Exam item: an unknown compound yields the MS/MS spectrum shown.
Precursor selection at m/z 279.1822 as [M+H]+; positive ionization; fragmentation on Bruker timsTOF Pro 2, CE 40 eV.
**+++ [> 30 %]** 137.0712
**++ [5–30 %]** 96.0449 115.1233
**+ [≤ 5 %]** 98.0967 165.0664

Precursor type [M+H]+; M(neutral) = 279.1822 - 1.0073 = 278.1749 Da.
Exam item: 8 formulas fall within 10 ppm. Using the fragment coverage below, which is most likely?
C11H23FN4O3 -1.8 ppm, 10%
C14H22N4O2 +2.3 ppm, 100%
C9H23ClN8 +5.4 ppm, 93%
Fragments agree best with C14H22N4O2, which has 6 rings plus double bonds and a +2.3 ppm error.
Annotated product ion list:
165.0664 C8H9N2O2+, loss of C6H14N2
137.0712 C7H9N2O+, loss of C7H14N2O
115.1233 C6H15N2+, loss of C8H8N2O2
96.0449 C5H6NO+, loss of C9H17N3O
Cleavage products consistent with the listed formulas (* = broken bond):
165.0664 *C(=O)Cc1c(C)nc(C)[nH]c1=O
137.0712 *Cc1c(C)nc(C)[nH]c1=O
115.1233 *N1CC(C)NC(C)C1
Verdict: 5-[2-(3,5-dimethylpiperazin-1-yl)-2-oxoethyl]-2,6-dimethyl-3,4-dihydropyrimidin-4-one, formula C14H22N4O2, SMILES Cc1nc(C)c(CC(=O)N2CC(C)NC(C)C2)c(=O)[nH]1.
